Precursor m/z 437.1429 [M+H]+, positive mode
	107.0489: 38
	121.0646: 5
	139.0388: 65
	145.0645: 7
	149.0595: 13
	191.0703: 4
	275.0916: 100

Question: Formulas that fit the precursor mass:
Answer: C12H21ClF4N8O3 (-1.2 ppm), C16H29N4O4PS2 (-2.7 ppm), C16H28Cl2F2N2O5 (+3.0 ppm), C21H24O10 (-3.0 ppm); 128 CHNOPSFCl formulas within 5 ppm
Question: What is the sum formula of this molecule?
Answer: C21H24O10
Question: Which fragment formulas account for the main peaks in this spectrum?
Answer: 275.0916 C15H15O5+; 149.0595 C9H9O2+; 139.0388 C7H7O3+; 121.0646 C8H9O+; 107.0489 C7H7O+
Question: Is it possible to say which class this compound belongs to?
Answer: Phenylpropanoids and polyketides > Flavonoids > Flavonoid glycosides
Question: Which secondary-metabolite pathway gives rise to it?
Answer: Shikimates and Phenylpropanoids / Flavonoids
Question: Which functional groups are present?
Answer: phenol, alcohol, glycoside, benzene ring
Question: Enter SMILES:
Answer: OCC1OC(Oc2cc(O)c3c(c2)OC(c2ccc(O)cc2)C(O)C3)C(O)C(O)C1O
Question: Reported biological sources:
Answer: Wisteria floribunda
Question: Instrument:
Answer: Orbitrap ID-X
Question: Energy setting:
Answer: merged NCE 15/20/60
